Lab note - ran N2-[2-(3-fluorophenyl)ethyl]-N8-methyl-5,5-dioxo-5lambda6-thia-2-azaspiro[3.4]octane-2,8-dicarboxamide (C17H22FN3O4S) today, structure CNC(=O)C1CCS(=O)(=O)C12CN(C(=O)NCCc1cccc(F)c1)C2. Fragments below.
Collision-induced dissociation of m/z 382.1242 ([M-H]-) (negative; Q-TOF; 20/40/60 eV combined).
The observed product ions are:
mz = [217.0640, 63.9623, 382.1204, 64.9732, 197.1135, 136.0788, 90.9857, 96.0816, 128.0165, 136.0765, 125.0719, 153.1041]
relInt = [100, 21, 16, 9, 8, 7, 6, 5, 4, 4, 3, 2]
assignment = ["", "O2S-", "C17H21FN3O4S-", "", "", "", "C2H3O2S-", "C6H10N-", "C5H6NOS-", "C8H10NO-", "C6H9N2O-", ""]
